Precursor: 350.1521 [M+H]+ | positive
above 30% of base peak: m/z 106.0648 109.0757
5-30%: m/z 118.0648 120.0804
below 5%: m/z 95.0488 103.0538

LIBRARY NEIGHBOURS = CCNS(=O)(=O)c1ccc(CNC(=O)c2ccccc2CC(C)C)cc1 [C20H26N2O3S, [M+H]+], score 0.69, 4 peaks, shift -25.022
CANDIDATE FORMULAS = C11H24N7O2PS (-0.5 ppm), C10H20FN9O2S (+1.0 ppm), C17H23N3O3S (-3.4 ppm), C14H25Cl2N5O (+3.5 ppm); 31 CHNOPSFCl formulas within 5 ppm
FORMULA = C17H23N3O3S
SMILES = Cn1cc(S(=O)(=O)N(CCO)c2ccccc2)c(C2CCCC2)n1
INSTRUMENT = Orbitrap ID-X
COLLISION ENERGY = NCE 60%
